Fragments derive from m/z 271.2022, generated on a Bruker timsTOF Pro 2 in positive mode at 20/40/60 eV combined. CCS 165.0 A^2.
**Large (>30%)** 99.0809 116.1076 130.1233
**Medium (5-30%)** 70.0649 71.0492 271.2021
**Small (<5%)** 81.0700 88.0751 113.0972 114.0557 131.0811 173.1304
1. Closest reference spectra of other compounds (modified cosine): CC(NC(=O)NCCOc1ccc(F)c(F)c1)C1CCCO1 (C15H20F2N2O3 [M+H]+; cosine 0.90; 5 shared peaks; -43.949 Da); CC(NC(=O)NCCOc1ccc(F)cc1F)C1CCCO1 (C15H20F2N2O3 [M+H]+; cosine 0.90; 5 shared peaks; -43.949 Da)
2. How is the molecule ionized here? [M+H]+
3. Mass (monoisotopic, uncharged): 270.1943
4. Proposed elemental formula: C14H26N2O3
5. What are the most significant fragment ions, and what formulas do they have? 130.1233 C7H16NO+, 116.1076 C6H14NO+, 99.0809 C6H11O+, 71.0492 C4H7O+, 70.0649 C4H8N+
6. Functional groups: urea
7. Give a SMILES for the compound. CC(C)OC1CC(NC(=O)NC2(C)CCCOC2)C1
